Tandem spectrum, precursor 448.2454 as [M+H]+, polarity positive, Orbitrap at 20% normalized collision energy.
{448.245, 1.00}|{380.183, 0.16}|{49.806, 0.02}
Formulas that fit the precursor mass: C24H29N7O2 (-0.3 ppm), C26H32F3NO2 (-0.9 ppm), C17H35F2N3O8 (-2.5 ppm), C21H30FN7O3 (-2.9 ppm), C15H38ClN7O4S (-3.0 ppm); 61 CHNOPSFCl formulas within 5 ppm
State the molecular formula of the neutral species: C24H29N7O2
Exercise: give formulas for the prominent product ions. 380.183 C19H22N7O2+
Compound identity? Palbociclib
In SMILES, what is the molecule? CC(=O)c1c(C)c2cnc(Nc3ccc(N4CCNCC4)cn3)nc2n(C2CCCC2)c1=O
